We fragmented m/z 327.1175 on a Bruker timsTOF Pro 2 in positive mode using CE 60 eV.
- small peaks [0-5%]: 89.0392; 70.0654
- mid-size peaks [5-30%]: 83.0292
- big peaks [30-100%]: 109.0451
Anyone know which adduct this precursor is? [M+H]+
So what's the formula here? C15H19FN2O3S
Substructures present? amide, sulfonamide, benzene ring, pyrrolidine, aryl fluoride
Enter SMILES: Cc1cc(F)cc(S(=O)(=O)N2CCCC2C(=O)NC2CC2)c1
